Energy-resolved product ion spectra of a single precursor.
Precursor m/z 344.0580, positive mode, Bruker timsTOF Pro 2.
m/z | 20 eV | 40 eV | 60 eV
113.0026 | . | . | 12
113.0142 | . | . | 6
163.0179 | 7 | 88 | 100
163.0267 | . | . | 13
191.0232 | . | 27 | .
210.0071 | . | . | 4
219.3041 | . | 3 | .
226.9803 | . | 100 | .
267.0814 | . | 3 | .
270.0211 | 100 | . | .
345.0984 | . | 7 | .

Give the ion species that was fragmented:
[M+H]+
Give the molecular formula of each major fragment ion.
270.0211 C9H8F4NO2S+
Candidate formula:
C12H13F4NO4S
Q: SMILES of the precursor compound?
CCOC(=O)CN(C)S(=O)(=O)c1ccc(F)c(C(F)(F)F)c1
